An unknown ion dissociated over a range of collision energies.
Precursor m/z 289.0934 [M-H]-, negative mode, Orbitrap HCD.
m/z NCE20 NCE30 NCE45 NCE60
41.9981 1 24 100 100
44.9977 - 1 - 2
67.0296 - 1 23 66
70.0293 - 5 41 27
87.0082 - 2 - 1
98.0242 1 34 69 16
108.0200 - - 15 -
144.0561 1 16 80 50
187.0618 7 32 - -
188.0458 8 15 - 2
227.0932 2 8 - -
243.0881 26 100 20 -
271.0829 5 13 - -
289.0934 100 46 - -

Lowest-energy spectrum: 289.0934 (C13H13N4O4-) on top. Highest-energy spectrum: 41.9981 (CNO-) on top.
Question: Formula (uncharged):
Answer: C13H14N4O4
Question: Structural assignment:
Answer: CC(O)(CNC(=O)c1ccc(-n2ccnc2)nc1)C(=O)O
